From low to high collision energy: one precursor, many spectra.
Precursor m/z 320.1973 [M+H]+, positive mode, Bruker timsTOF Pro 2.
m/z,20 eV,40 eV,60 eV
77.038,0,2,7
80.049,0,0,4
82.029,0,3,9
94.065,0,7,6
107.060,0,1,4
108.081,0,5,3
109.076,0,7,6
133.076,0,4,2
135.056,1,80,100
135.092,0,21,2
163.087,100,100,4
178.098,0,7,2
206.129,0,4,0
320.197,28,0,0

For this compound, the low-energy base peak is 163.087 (C9H11N2O+) and the high-energy base peak is 135.056 (C7H7N2O+).
Question: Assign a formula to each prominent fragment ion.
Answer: 163.087 C9H11N2O+, 135.092 C8H11N2+, 135.056 C7H7N2O+
Question: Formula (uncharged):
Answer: C17H25N3O3
Question: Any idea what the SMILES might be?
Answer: Cn1cc(C(=O)NC2CC(O)C23CCOCC3)c(C2CCC2)n1
